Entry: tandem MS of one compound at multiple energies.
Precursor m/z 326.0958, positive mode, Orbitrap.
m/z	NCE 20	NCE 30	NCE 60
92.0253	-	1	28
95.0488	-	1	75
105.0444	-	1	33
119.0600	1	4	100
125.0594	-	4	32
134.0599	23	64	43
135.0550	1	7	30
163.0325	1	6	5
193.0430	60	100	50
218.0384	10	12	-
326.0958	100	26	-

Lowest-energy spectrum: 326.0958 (C17H16N3O2S+) on top. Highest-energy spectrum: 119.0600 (C7H7N2+) on top.
Selected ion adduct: [M+H]+
Which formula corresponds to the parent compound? C17H15N3O2S
Elucidated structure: COc1ccc(C=NN=C2SCC(=O)N2c2ccccc2)cc1
